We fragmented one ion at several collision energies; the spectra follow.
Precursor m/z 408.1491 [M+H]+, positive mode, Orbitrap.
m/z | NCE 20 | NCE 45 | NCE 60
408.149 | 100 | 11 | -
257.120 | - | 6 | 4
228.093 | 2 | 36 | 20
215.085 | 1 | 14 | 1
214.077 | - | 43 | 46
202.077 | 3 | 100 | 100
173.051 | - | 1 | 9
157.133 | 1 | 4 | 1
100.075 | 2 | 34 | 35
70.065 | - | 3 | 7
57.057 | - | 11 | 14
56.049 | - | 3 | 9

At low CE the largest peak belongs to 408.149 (C18H23FN5O3S+); by high CE, 202.077 (C11H9FN3+) is largest.
fragments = 228.093 C13H11FN3+; 214.077 C12H9FN3+; 202.077 C11H9FN3+; 57.057 C3H7N+
formula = C18H22FN5O3S
smiles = CN(C1CN(c2ccc(-c3ccc(F)cc3)nn2)C1)S(=O)(=O)N1CCOCC1
